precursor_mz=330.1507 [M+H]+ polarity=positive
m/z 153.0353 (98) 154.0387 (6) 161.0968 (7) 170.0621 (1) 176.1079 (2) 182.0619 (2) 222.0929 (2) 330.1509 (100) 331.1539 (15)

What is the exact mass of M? 329.1427. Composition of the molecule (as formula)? C19H20FNO3. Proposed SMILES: COc1ccc(F)cc1C(=O)N1CCC(c2ccccc2OC)C1. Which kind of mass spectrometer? Bruker timsTOF Pro 2. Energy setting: 20 eV. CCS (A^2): 176.6.
